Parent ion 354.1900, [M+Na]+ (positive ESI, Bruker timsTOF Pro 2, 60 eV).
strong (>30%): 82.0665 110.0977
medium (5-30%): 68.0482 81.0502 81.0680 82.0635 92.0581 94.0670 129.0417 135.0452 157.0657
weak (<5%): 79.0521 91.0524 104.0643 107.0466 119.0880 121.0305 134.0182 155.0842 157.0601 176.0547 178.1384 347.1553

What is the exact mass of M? 331.2008
Elemental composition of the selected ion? C17H25N5NaO2+
Propose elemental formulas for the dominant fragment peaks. 110.0977 C7H12N+, 94.0670 C6H8N+, 82.0665 C5H8N+, 82.0635 C3H9NNa+, 68.0482 C2H7NNa+
Which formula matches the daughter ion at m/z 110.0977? C7H12N+
Molecular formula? C17H25N5O2
Any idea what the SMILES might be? c1cnn(CC2CCCCN2Cc2noc(C3CCOCC3)n2)c1
